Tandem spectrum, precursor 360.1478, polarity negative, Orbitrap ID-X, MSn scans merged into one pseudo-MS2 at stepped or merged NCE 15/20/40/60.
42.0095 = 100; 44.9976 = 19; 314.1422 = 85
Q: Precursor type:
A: [M+HCOO]-
Q: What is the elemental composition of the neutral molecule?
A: C16H18FN5O
Q: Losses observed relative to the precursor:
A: CH2O2 (formic acid from the adduct) to 314.1422
Q: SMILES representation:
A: CCCCn1nnnc1NCc1ccc(-c2ccc(F)cc2)o1
